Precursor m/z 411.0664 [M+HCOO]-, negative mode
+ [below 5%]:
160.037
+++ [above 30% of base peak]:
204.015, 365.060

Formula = C14H17F3N2O2S2
Fragments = 365.060 C14H16F3N2O2S2-; 160.037 C7H5F3N-
Neutral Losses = CH2O2 (formic acid from the adduct) to 365.060
Rdbe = 6
Smiles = O=C(NCC1(O)CSCCSC1)Nc1ccc(C(F)(F)F)cc1
Name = 1-[(6-Hydroxy-1,4-dithiepan-6-yl)methyl]-3-[4-(trifluoromethyl)phenyl]urea
Instrument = Orbitrap ID-X
Collision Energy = NCE 20%
